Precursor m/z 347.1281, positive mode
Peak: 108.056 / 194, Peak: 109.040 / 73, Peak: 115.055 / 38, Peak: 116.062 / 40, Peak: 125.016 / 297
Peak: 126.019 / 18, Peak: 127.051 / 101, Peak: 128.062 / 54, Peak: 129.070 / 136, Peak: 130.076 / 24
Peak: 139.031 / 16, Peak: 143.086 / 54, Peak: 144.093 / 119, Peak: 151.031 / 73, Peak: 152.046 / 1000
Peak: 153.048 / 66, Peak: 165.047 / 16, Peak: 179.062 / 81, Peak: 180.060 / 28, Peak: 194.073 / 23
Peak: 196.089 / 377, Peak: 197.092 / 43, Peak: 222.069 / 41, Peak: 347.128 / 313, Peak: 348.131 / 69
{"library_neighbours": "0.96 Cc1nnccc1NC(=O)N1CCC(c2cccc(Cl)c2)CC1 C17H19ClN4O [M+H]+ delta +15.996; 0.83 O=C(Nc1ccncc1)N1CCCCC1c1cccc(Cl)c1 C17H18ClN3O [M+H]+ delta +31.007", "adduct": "[M+H]+", "candidate_formulas": "C10H21F2N4O5P (-2.7 ppm), C17H19ClN4O2 (+3.4 ppm), C15H23FN2O2S2 (+6.7 ppm); 87 CHNOPSFCl formulas within 10 ppm", "formula": "C17H19ClN4O2", "fragments": "196.089 C11H15ClN+; 179.062 C11H12Cl+; 152.046 C6H6N3O2+; 151.031 C9H8Cl+; 144.093 C11H12+; 129.070 C10H9+; 125.016 C7H6Cl+; 108.056 C5H6N3+", "diagnostic_ions": "125.016 = chlorobenzyl", "smiles": "COc1nccc(NC(=O)N2CCC(c3ccc(Cl)cc3)CC2)n1", "instrument": "Bruker timsTOF Pro 2", "collision_energy": "20/40/60 eV combined", "ccs": "191.8"}
